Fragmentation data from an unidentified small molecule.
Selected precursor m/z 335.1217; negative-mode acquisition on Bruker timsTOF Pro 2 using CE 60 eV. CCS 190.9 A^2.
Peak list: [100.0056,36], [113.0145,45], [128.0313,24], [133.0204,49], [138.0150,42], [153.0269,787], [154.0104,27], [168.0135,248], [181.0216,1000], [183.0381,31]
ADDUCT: [M-H]-
FORMULA: C17H18F2N2O3
NAME: rac-6,7-difluoro-4-[(1R,2S)-2-(oxan-4-yl)cyclopropanecarbonyl]-1,2,3,4-tetrahydroquinoxalin-2-one
SMILES: O=C1CN(C(=O)C2CC2C2CCOCC2)c2cc(F)c(F)cc2N1
